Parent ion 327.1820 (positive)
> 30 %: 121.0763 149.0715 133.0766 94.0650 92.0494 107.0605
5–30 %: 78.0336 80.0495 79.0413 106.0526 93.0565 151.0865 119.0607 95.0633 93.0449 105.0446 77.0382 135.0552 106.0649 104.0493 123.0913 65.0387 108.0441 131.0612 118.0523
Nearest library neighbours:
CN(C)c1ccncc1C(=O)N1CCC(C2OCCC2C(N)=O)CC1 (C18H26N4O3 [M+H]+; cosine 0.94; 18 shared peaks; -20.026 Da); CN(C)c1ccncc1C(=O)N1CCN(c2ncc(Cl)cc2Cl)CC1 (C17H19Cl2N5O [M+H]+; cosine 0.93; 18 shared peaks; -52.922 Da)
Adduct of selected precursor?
[M+H]+
Possible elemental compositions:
C15H31FO2S2 (-0.7 ppm), C18H22N4O2 (+1.4 ppm), C12H24F2N4O4 (-5.6 ppm), C15H26N4O2S (-9.0 ppm), C15H32ClO3P (-9.3 ppm); 34 CHNOPSFCl formulas within 10 ppm
What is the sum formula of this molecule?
C18H22N4O2
Write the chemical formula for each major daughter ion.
149.0715 C8H9N2O+, 133.0766 C8H9N2+, 121.0763 C7H9N2+, 107.0605 C6H7N2+, 94.0650 C6H8N+, 92.0494 C6H6N+, 80.0495 C5H6N+, 78.0336 C5H4N+
How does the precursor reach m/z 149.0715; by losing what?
C10H14N2O
Write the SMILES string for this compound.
CN(C)c1ccncc1C(=O)N1CCC(OCc2ccncc2)C1
MS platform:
Bruker timsTOF Pro 2
Collision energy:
60 eV
Collision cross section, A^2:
173.2
